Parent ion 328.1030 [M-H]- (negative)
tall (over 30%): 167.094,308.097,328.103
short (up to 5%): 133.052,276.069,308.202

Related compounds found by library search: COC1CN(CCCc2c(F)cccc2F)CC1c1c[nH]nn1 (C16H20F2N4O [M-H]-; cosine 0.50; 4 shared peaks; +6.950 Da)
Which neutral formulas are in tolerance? C13H14F3N5O2 (+1.0 ppm), C11H19F3N3O3P (-4.1 ppm), C10H23N3O5S2 (+7.2 ppm); 55 CHNOPSFCl formulas within 10 ppm
Chemical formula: C13H14F3N5O2
Major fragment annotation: 308.097 C13H12F2N5O2-, 167.094 C7H11N4O-
Proposed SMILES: COC1CN(C(=O)c2c[nH]c(C(F)(F)F)c2)CC1c1c[nH]nn1
MS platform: Bruker timsTOF Pro 2
Energy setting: 20 eV
Collision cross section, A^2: 171.0
